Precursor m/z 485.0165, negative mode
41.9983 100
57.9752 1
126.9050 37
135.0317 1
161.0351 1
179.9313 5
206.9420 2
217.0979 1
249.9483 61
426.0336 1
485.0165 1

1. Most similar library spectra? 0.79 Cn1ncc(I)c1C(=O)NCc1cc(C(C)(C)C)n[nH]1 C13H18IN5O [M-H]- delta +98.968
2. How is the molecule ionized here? [M-H]-
3. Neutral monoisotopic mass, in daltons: 486.0223
4. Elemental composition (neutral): C17H19IN4O3S
5. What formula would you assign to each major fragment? 249.9483 C5H5IN3O-, 126.9050 I-, 41.9983 CNO-
6. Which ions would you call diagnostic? 126.9050 = iodide; 41.9983 = cyanate
7. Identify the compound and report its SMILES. CCCCOC(=O)c1ccc(NC(=S)NC(=O)c2c(I)cnn2C)cc1
8. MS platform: Orbitrap ID-X, MSn scans merged into one pseudo-MS2
9. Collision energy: stepped or merged NCE 15/20/40/60
